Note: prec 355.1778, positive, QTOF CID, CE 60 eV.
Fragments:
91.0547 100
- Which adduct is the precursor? [M+H]+
- What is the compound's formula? C19H22N4O3
- Give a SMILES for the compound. Cc1nc(-c2noc(CC3(O)CCCN(Cc4ccccc4)C3)n2)co1
